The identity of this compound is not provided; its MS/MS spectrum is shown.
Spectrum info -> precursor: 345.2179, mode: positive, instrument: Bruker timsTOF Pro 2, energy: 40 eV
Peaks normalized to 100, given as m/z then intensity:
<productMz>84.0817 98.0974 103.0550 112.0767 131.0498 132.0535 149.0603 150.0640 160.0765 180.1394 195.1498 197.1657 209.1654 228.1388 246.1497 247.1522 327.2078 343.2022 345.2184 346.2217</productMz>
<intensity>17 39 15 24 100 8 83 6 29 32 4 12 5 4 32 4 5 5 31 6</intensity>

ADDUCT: [M+H]+
FORMULA: C20H28N2O3
NAME: 2-(2-{4-[(2-oxopiperidin-1-yl)methyl]piperidin-1-yl}ethyl)benzoic acid
SMILES: C1CC(CN2CCCCC2=O)CCN1CCc1ccccc1C(=O)O
